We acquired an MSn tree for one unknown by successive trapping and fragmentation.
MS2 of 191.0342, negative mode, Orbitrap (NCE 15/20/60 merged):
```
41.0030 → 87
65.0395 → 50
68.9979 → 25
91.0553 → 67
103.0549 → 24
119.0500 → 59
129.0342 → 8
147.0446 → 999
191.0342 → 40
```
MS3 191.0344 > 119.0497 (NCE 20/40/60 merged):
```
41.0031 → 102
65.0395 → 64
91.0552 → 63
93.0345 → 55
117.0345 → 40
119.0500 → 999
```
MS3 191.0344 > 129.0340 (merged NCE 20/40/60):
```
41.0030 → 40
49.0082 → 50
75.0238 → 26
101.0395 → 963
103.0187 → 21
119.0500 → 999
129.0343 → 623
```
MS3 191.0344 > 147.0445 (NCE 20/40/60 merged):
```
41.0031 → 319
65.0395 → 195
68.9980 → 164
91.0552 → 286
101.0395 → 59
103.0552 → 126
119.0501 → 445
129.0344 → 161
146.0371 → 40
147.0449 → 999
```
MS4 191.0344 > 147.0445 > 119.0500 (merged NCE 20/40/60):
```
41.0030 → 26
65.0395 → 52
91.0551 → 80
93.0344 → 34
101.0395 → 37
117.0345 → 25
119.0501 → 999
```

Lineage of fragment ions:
C10H7O4- -(C2O3)-> C8H7O-
C10H7O4- -(CH2O3)-> C9H5O-
C10H7O4- -(CO2)-> C9H7O2- -(CO)-> C8H7O-
Adduct	[M-H]-
Formula	C10H8O4
Smiles	O=C(O)C1=Cc2cccc(O)c2OC1
